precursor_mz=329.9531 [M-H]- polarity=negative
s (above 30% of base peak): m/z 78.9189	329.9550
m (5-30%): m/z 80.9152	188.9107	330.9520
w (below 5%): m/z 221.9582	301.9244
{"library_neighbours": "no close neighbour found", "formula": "C12H11BrClNO3", "diagnostic_ions": "78.9189 = bromide", "smiles": "O=C(NC1(C(=O)O)CCC1)c1cc(Br)ccc1Cl", "name": "1-(5-bromo-2-chlorobenzamido)cyclobutane-1-carboxylic acid", "instrument": "Bruker timsTOF Pro 2", "collision_energy": "20/40/60 eV combined", "ccs": "212.4"}
